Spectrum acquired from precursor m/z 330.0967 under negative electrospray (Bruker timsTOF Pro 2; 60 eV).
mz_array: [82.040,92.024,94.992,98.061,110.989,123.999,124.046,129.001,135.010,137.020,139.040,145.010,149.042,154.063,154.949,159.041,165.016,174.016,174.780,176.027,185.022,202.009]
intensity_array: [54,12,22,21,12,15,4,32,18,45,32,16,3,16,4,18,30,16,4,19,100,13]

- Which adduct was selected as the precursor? [M-H]-
- What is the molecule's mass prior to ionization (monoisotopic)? 331.1031
- Write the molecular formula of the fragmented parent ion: C15H15F3NO4-
- Which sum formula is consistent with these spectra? C15H16F3NO4
- Calculate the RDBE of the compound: 7
- Resolved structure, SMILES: O=C(O)CC1CN(C(=O)Cc2ccccc2C(F)(F)F)CCO1
- Annotated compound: 2-(4-{2-[2-(trifluoromethyl)phenyl]acetyl}morpholin-2-yl)acetic acid
